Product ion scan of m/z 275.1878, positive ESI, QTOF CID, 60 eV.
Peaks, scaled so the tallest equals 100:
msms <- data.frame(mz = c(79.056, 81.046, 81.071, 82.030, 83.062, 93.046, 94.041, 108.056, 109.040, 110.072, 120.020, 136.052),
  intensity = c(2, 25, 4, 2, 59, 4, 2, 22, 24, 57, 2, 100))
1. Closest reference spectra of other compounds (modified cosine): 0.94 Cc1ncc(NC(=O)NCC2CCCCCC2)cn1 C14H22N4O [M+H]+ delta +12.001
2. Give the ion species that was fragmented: [M+H]+
3. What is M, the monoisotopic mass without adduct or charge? 274.1794
4. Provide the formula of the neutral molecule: C15H22N4O
5. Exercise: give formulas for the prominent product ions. 136.052 C6H6N3O+; 110.072 C5H8N3+; 108.056 C5H6N3+; 83.062 C4H7N2+; 81.046 C4H5N2+
6. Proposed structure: Cc1ncc(NC(=O)NC2CCCC(C3CC3)C2)cn1
